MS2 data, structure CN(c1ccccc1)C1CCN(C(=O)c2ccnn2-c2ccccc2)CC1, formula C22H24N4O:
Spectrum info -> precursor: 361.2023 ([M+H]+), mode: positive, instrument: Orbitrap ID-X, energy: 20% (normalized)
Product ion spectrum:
361.2018[257](C22H25N4O+) 254.1288[1000](C15H16N3O+) 212.0820[309](C12H10N3O+) 200.0818[48](C11H10N3O+) 171.0553[755](C10H7N2O+) 120.0806[202](C8H10N+) 108.0806[90](C7H10N+)
